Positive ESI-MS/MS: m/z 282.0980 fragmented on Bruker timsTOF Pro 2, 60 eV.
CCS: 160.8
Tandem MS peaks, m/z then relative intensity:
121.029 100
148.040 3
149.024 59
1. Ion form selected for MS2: [M+H]+
2. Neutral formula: C13H15NO6
3. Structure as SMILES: C(CC(NC(=O)c1ccc2c(c1)OCO2)C(=O)O)OC
